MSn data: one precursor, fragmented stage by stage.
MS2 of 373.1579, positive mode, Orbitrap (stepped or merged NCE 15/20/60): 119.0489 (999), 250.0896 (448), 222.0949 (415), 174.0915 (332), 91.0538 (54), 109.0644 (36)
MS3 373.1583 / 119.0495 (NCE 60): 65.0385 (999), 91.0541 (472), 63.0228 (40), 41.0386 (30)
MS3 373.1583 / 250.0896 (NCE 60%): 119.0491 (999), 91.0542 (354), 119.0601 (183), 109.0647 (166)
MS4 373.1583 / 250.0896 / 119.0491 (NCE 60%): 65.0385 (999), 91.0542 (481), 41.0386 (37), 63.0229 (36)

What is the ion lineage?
C20H25N2O3S+, minus C12H18N2O2S gives C8H7O+
C20H25N2O3S+, minus C7H9NO gives C13H16NO2S+, minus C5H9NOS gives C8H7O+
1. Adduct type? [M+H]+
2. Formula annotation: C20H24N2O3S
3. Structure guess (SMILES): COc1ccc(NC(=O)C(CCSC)NC(=O)c2ccc(C)cc2)cc1
